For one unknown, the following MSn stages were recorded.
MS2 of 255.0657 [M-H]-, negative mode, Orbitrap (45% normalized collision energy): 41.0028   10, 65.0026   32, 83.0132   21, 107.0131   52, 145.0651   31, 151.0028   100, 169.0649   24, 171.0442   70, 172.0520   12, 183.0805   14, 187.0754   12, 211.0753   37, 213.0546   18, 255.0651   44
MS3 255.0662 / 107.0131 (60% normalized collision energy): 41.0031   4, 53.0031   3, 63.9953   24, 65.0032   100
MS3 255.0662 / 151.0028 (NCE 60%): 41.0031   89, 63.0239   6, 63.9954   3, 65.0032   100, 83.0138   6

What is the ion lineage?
C15H11O4-, minus C9H8O2 gives C6H3O2-
C15H11O4-, minus C8H8 gives C7H3O4-
1. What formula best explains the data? C15H12O4
2. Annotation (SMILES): c1(O)cc(O)cc(O)c1C(=O)C=Cc1ccccc1
3. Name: Pinocembrin chalcone
4. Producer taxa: Populus szechuanica, Populus laurifolia and others
